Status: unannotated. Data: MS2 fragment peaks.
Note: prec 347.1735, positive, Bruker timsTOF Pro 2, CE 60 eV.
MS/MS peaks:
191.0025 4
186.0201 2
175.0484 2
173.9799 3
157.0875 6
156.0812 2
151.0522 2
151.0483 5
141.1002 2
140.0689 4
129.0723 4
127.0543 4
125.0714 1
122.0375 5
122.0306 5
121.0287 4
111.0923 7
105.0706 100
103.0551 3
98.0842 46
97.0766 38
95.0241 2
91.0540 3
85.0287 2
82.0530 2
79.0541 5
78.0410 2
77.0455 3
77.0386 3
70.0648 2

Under [M+Na]+, neutral M equals 347.1735 - 22.9892 = 324.1843 Da.
Formula: C20H24N2O2, +1.5 ppm, RDBE 10 (one of 27 candidates at 10 ppm).
Fragment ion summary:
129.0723 C10H9+, loss of C10H15N2NaO2
127.0543 C10H7+, loss of C10H17N2NaO2
121.0287 C7H5O2+, loss of C13H19N2Na
105.0706 C8H9+, loss of C12H15N2NaO2
103.0551 C8H7+, loss of C12H17N2NaO2
79.0541 C6H7+, loss of C14H17N2NaO2
Substructure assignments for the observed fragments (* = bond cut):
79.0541 *c1cccc(*)c1
The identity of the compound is Cc1cccc(C2(NC(=O)Cn3cccc(C)c3=O)CCCC2)c1, formula C20H24N2O2.
